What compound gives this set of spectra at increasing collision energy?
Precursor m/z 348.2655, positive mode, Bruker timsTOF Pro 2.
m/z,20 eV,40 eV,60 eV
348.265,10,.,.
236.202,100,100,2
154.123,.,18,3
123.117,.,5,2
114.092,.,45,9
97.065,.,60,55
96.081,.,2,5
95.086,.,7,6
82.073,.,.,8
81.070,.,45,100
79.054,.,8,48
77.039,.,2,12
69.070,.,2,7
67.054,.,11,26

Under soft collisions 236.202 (C15H26NO+) leads; under hard collisions 81.070 (C6H9+) leads.
Anyone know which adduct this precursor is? [M+H]+. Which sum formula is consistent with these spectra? C20H33N3O2. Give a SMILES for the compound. CC(C)c1noc(C(NC2CCCC(C3CC3)C2)C2CCOCC2)n1.
